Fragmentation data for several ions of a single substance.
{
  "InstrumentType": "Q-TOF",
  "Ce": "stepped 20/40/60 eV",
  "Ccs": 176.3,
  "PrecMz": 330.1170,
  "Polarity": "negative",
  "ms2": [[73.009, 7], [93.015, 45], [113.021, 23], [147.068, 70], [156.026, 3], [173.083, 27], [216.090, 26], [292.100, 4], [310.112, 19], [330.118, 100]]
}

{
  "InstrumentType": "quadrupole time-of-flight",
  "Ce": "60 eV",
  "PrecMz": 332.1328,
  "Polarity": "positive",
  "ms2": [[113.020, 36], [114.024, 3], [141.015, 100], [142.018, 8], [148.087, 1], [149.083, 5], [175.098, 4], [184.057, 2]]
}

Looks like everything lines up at 331.1243 from 330.1170 as [M-H]-; 331.1255 from 332.1328 as [M+H]+ neutral.
What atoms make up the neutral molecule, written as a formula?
C16H15F2N5O
Top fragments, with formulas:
from the [M+H]+ precursor, 175.098 C9H11N4+; 149.083 C7H9N4+; 141.015 C7H3F2O+; 113.020 C6H3F2+
Best-matching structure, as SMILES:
C(CNc1nnc(C)c(C)c1C#N)NC(=O)c1ccc(F)cc1F
